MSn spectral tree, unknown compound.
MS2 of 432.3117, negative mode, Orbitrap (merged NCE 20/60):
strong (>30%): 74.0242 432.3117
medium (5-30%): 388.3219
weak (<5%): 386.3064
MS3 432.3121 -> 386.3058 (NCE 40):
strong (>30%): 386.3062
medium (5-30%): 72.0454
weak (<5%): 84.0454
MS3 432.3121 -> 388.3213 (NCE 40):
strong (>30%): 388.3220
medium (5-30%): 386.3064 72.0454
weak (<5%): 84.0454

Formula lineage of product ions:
C26H42NO4- -(CH2O2)-> C25H40NO2-
C26H42NO4- -(CO2)-> C25H42NO2-
{"adduct": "[M-H]-", "formula": "C26H43NO4", "name": "Glycolithocholic acid", "smiles": "CC(CCC(=O)NCC(=O)O)C1CCC2C3CCC4CC(O)CCC4(C)C3CCC12C"}
